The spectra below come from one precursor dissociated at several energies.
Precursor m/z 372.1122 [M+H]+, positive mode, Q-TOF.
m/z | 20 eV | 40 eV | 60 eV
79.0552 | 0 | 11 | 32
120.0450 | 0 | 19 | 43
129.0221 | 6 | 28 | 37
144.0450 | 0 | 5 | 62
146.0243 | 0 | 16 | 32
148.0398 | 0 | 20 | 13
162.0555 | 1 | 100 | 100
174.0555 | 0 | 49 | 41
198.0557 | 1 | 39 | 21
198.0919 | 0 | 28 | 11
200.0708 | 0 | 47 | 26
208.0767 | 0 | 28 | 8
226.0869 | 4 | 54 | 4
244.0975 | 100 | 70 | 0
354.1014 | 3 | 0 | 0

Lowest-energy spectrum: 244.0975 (C14H14NO3+) on top. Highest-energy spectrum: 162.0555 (C9H8NO2+) on top.
1. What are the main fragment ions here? 244.0975 C14H14NO3+, 226.0869 C14H12NO2+, 208.0767 C14H10NO+, 200.0708 C12H10NO2+, 198.0919 C13H12NO+, 198.0557 C12H8NO2+, 174.0555 C10H8NO2+, 162.0555 C9H8NO2+
2. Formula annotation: C19H18ClN3O3
3. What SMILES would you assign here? O=C(Nc1ccc(Cl)cn1)c1ccccc1NC(=O)C1CC2CCC1O2
